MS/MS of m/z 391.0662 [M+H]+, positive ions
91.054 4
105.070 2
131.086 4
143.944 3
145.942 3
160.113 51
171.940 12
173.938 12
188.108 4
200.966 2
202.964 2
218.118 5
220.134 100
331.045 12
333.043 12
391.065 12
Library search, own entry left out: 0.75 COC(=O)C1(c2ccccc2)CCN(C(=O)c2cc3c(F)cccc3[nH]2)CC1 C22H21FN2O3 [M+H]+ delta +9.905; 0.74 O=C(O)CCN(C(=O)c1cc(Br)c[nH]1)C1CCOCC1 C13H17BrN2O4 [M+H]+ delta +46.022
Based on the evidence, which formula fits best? C18H19BrN2O3
Inferred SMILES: COC(=O)C1(c2ccccc2)CCN(C(=O)c2cc(Br)c[nH]2)CC1
Which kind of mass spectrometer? Bruker timsTOF Pro 2
Collision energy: 20/40/60 eV combined
Collision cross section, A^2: 183.4
